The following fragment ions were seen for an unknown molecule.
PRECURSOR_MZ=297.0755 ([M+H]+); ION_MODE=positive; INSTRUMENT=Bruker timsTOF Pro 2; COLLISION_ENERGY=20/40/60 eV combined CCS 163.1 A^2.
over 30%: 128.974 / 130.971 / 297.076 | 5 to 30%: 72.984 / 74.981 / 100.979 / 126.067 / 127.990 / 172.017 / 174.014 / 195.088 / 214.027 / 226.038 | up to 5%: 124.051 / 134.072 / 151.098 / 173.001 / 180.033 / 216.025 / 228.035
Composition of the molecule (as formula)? C12H13ClN4O3. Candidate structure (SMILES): Cc1n[nH]c(C2CN(C(=O)c3ccc(Cl)o3)CCO2)n1.
